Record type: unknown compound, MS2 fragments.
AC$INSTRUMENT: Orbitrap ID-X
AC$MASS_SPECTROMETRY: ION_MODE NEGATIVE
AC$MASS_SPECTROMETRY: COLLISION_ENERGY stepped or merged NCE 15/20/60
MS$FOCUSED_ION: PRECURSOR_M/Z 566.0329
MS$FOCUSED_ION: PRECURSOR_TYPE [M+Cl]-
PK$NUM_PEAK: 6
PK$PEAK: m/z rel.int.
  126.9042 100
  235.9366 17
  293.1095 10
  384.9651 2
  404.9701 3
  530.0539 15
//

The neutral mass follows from [M+Cl]- as 566.0329 - 34.9694 = 531.0635 Da.
Allowing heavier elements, C21H21F3IN3O2 fits at +0.8 ppm (RDBE 11).
Fragment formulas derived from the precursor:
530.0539 C21H20F3IN3O2-, loss of hydrogen chloride (ClH)
235.9366 C6H4FIN-, loss of C15H17ClF2N2O2
Portions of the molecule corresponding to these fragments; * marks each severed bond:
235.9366 *Nc1ccc(I)cc1F
Pretty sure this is Cobimetinib, C21H21F3IN3O2, SMILES N1(C(=O)c2ccc(F)c(F)c2Nc2ccc(I)cc2F)CC(O)(C2CCCCN2)C1.
